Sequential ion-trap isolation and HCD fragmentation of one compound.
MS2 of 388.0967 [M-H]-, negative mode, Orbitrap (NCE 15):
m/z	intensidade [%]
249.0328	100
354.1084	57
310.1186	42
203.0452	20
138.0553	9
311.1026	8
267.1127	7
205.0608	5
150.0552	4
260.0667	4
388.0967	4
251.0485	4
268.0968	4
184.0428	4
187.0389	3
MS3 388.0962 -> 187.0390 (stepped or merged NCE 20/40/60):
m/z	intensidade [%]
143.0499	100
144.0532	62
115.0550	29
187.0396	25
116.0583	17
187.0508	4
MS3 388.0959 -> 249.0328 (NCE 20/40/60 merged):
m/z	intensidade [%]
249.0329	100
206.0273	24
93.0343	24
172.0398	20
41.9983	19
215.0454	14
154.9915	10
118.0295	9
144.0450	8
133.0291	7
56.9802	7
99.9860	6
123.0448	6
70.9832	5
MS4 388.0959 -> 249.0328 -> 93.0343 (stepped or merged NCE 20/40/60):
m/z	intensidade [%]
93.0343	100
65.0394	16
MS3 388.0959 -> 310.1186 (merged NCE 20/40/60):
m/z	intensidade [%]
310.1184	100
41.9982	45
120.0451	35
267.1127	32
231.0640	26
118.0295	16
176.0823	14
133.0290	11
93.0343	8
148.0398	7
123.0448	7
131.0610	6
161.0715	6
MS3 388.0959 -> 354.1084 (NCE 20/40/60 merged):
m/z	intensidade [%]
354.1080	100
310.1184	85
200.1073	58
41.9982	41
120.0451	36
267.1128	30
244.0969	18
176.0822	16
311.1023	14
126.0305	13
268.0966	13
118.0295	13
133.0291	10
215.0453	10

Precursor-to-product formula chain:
C18H18N3O5S- -(C7H9NO2)-> C11H9N2O3S- -(C5H4N2O2S)-> C6H5O-
C18H18N3O5S- -(CH2O2S)-> C17H16N3O3-
C18H18N3O5S- -(H2S)-> C18H16N3O5-
Elemental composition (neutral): C18H19N3O5S. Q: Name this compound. Cefprozil. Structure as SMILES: CC=CC1=C(C(=O)O)N2C(=O)C(NC(=O)C(N)c3ccc(O)cc3)C2SC1.
